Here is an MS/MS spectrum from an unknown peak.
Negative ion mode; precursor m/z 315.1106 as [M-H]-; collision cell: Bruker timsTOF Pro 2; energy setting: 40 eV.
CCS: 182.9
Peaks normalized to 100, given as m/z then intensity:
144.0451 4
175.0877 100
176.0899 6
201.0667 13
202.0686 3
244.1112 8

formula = C15H16N4O4
smiles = CN1CCc2ccc(NC(=O)CN3CC(=O)NC3=O)cc2C1=O
